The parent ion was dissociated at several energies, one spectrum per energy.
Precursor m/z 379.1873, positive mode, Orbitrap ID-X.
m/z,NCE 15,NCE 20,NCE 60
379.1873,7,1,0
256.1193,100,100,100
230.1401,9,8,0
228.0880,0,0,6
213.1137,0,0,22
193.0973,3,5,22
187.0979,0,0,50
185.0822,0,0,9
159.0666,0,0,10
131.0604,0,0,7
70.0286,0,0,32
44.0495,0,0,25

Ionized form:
[M+H]+
Major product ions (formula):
256.1193 C13H14N5O+; 213.1137 C12H13N4+; 193.0973 C10H13N2O2+; 187.0979 C10H11N4+; 159.0666 C8H7N4+; 70.0286 C3H4NO+; 44.0495 C2H6N+
Molecular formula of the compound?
C20H22N6O2
Suggested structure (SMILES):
c1(C2CC2)cc(-c2cnccn2)nn1CCNC(=O)Nc1ccccc1OC
